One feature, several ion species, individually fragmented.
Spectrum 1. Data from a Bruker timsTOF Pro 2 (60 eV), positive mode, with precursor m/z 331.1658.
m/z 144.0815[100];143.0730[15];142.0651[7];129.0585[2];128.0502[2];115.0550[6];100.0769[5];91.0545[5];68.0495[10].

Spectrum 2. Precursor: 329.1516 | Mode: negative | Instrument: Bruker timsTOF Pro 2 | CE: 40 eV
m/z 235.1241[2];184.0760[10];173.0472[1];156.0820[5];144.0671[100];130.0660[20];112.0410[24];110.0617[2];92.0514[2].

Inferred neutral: 330.1585 from 331.1658 as [M+H]+, 330.1589 from 329.1516 as [M-H]-
Question: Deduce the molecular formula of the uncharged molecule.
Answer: C18H22N2O4
Question: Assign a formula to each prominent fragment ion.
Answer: from the [M+H]+ precursor, 144.0815 C10H10N+, 143.0730 C10H9N+, 142.0651 C10H8N+, 115.0550 C9H7+, 68.0495 C4H6N+
Question: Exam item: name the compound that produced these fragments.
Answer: 4-methoxy-1-[3-(7-methyl-1H-indol-3-yl)propanoyl]pyrrolidine-2-carboxylic acid
Question: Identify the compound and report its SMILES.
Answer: COC1CC(C(=O)O)N(C(=O)CCc2c[nH]c3c(C)cccc23)C1
